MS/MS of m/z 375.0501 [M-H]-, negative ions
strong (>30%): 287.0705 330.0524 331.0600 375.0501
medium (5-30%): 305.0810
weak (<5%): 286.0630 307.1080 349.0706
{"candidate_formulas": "C14H14F6O3S (+1.6 ppm), C11H19Cl2F5N2S (+2.0 ppm), C21H12O7 (-2.5 ppm), C9H16Cl2F2N8S (+2.7 ppm), C11H13ClF4N4O4 (+3.3 ppm); 92 CHNOPSFCl formulas within 5 ppm", "formula": "C21H12O7", "class": "Organoheterocyclic compounds > Benzopyrans > 1-benzopyrans", "groups": "carboxylic acid, lactone, phenol, benzene ring", "smiles": "O=C(O)c1ccc2c(c1)C1(OC2=O)c2ccc(O)cc2Oc2cc(O)ccc21", "name": "6-Carboxyfluorescein", "instrument": "Orbitrap ID-X", "collision_energy": "NCE 20"}
